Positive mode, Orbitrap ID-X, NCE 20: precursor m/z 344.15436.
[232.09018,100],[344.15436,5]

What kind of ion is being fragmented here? [M+H]+. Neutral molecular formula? C17H21N5OS. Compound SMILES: CC(C)c1noc(CN2CCN(c3nsc4ccccc34)CC2)n1.
